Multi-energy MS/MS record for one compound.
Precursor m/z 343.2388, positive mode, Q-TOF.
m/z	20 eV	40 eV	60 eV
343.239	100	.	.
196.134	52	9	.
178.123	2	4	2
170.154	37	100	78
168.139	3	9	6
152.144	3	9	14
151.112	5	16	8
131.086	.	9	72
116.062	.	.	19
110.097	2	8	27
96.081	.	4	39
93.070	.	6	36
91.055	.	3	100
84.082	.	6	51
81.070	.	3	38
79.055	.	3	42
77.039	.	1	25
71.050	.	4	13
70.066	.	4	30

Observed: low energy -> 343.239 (C21H31N2O2+) base peak; high energy -> 91.055 (C7H7+) base peak.
Q: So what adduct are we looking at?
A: [M+H]+
Q: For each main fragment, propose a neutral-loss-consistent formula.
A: 196.134 C11H18NO2+, 170.154 C10H20NO+, 152.144 C10H18N+, 151.112 C10H15O+, 131.086 C10H11+, 116.062 C9H8+, 110.097 C7H12N+, 96.081 C6H10N+
Q: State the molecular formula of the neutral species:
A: C21H30N2O2
Q: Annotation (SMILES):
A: O=C(NCC1CCc2ccccc21)N1CCCC(C2CCCCO2)C1
